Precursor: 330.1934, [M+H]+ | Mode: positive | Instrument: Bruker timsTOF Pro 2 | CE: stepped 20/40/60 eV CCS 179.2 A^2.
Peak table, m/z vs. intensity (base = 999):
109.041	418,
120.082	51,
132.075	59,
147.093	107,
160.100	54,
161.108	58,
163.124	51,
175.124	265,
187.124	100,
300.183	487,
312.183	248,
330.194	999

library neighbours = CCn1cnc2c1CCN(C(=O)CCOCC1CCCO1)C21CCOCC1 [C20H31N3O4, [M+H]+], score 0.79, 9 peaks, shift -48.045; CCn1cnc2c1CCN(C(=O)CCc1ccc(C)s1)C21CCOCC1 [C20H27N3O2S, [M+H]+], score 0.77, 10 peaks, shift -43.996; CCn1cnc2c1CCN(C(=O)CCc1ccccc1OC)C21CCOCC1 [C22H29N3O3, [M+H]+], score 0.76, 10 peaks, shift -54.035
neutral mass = 329.1852
formula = C17H23N5O2
fragments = 312.183 C17H22N5O+, 300.183 C16H22N5O+, 175.124 C11H15N2+, 147.093 C9H11N2+, 109.041 C5H5N2O+
neutral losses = H2O (water) to 312.183; CH2O (formaldehyde) to 300.183
smiles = CCn1cnc2c1CCN(C(=O)c1cnn(C)c1)C21CCOCC1
